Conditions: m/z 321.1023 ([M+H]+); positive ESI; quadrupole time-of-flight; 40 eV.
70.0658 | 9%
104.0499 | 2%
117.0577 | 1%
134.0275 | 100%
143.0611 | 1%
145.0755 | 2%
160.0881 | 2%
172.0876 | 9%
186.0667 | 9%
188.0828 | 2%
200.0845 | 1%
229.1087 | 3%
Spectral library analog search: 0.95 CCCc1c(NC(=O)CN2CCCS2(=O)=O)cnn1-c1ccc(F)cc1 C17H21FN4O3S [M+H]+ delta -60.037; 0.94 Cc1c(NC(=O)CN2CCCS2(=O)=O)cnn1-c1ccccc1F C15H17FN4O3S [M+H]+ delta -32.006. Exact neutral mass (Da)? 320.0943. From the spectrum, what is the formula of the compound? C14H16N4O3S. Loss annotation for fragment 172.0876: C4H7NO3S. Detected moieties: amide; sulfonamide; benzene ring; pyrazole. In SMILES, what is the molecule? c1ccc(-n2cc(NC(=O)CN3CCCS3(=O)=O)cn2)cc1.
